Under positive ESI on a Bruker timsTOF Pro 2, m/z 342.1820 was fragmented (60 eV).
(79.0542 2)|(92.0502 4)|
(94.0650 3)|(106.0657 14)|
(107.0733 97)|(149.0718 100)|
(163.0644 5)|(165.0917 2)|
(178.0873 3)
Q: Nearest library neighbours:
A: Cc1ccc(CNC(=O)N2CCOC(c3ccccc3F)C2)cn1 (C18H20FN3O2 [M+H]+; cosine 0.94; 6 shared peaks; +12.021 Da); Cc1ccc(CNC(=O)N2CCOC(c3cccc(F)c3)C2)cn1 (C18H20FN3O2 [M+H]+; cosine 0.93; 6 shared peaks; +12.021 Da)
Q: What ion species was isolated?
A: [M+H]+
Q: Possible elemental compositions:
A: C19H23N3O3 (+2.3 ppm), C16H30ClF2NS (-2.4 ppm), C12H20FN9O2 (+6.8 ppm), C19H26ClF2N (+7.4 ppm); 41 CHNOPSFCl formulas within 10 ppm
Q: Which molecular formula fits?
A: C19H23N3O3
Q: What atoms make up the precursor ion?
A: C19H24N3O3+
Q: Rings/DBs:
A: 10
Q: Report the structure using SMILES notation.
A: c12cc(OC)c(OC)cc1CN(C(=O)NCc1ccc(C)nc1)CC2
